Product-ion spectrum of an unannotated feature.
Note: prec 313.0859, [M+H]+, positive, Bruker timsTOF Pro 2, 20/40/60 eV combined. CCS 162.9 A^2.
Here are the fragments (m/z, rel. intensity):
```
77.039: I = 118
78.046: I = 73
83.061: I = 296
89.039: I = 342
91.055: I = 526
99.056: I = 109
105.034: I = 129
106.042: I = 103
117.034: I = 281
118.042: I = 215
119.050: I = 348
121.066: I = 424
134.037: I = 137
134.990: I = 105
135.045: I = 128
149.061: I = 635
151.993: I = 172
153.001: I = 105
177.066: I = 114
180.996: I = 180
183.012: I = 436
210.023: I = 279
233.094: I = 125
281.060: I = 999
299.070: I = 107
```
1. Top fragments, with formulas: 281.060 C12H13N2O4S+, 183.012 C8H7O3S+, 149.061 C9H9O2+, 121.066 C8H9O+, 91.055 C7H7+
2. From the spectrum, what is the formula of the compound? C13H16N2O5S
3. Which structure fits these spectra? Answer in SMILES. COC(=O)c1ccc(C)c(S(=O)(=O)N2CC(=O)N(C)C2)c1
4. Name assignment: methyl 4-methyl-3-[(3-methyl-4-oxoimidazolidin-1-yl)sulfonyl]benzoate
